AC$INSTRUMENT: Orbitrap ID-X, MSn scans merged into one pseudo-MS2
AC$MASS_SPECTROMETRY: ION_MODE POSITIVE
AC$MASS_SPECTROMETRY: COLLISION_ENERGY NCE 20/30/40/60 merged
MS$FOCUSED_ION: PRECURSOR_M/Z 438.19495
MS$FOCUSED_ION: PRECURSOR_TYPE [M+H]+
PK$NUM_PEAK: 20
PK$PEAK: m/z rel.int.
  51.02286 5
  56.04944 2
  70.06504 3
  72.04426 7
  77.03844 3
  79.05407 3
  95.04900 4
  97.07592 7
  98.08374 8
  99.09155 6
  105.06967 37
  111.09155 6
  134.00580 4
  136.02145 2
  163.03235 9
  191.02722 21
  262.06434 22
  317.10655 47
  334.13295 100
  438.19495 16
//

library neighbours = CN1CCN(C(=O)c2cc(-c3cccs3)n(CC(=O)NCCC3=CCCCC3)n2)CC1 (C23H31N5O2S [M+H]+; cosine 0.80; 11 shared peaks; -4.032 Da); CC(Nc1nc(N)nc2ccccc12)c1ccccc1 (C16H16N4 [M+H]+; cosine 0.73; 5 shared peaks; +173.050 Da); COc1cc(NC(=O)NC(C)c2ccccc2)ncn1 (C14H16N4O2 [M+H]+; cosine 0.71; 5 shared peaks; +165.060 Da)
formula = C23H27N5O2S
fragments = 334.13295 C15H20N5O2S+, 317.10655 C15H17N4O2S+, 262.06434 C12H12N3O2S+, 191.02722 C9H7N2OS+, 105.06967 C8H9+
smiles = CC(NC(=O)Cn1nc(C(=O)N2CCN(C)CC2)cc1-c1cccs1)c1ccccc1
